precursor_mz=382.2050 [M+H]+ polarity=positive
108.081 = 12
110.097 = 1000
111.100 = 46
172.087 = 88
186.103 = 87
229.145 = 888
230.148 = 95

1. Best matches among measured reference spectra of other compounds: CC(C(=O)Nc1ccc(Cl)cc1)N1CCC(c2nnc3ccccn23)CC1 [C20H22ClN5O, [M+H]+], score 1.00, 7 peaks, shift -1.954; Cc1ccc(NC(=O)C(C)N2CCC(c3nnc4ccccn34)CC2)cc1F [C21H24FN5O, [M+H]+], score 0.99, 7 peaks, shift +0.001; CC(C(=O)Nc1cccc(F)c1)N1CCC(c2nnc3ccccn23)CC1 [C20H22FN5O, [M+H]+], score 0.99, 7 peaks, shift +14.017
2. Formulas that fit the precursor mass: C18H33F2NOS2 (+1.5 ppm), C15H32ClN5O2S (+3.1 ppm), C21H24FN5O (+3.2 ppm); 50 CHNOPSFCl formulas within 10 ppm
3. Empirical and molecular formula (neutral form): C21H24FN5O
4. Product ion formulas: 229.145 C13H17N4+, 172.087 C10H10N3+, 110.097 C7H12N+
5. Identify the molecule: N-(2-fluoro-4-methylphenyl)-2-(4-{[1,2,4]triazolo[4,3-a]pyridin-3-yl}piperidin-1-yl)propanamide
6. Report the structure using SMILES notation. Cc1ccc(NC(=O)C(C)N2CCC(c3nnc4ccccn34)CC2)c(F)c1
7. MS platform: Bruker timsTOF Pro 2
8. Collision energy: 40 eV
9. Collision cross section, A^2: 194.9
